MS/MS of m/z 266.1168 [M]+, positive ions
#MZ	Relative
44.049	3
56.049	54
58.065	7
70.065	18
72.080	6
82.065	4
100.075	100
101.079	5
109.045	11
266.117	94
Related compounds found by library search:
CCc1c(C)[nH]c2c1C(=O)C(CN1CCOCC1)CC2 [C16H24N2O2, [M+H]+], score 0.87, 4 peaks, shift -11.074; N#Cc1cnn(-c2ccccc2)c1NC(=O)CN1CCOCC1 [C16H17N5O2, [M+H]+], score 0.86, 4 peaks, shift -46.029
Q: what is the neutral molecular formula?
C15H14N4O
What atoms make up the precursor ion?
C15H14N4O+
Instrument:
Orbitrap ID-X
CE:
15% (normalized)
